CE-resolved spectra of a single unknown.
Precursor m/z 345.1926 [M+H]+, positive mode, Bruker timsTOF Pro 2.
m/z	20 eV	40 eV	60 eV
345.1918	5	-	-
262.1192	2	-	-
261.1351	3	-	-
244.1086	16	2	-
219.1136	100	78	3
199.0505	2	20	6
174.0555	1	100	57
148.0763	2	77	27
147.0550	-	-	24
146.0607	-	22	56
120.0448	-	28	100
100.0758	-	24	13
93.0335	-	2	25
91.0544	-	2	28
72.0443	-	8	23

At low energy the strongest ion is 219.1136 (C12H15N2O2+), but at high energy 120.0448 (C7H6NO+) outgrows it.
1. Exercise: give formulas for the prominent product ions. 244.1086 C13H14N3O2+; 219.1136 C12H15N2O2+; 199.0505 C11H7N2O2+; 174.0555 C10H8NO2+; 148.0763 C9H10NO+; 147.0550 C8H7N2O+; 146.0607 C9H8NO+; 120.0448 C7H6NO+
2. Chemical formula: C18H24N4O3
3. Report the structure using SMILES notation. CN(C)C(=O)C1CN(Cc2noc(C(C)(C)C)n2)c2ccccc2O1
